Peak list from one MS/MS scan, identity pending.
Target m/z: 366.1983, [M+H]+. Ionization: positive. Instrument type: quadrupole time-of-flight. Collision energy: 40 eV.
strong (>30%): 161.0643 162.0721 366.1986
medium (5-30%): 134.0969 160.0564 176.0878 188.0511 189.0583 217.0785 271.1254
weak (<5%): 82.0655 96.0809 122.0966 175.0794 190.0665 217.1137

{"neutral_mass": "365.1903", "precursor_ion": "C22H25FN3O+", "fragments": "271.1254 C16H16FN2O+; 217.0785 C12H10FN2O+; 189.0583 C11H8FNO+; 188.0511 C11H7FNO+; 162.0721 C10H9FN+; 161.0643 C10H8FN+; 160.0564 C10H7FN+; 134.0969 C9H12N+", "formula": "C22H24FN3O", "rdbe": "12", "groups": "amide, benzene ring, pyridine, piperidine, aryl fluoride", "smiles": "Cc1cc(C(=O)N2CCC(n3c(C)ccc3C)CC2)c2ccc(F)cc2n1", "name": "4-[4-(2,5-dimethyl-1H-pyrrol-1-yl)piperidine-1-carbonyl]-7-fluoro-2-methylquinoline"}
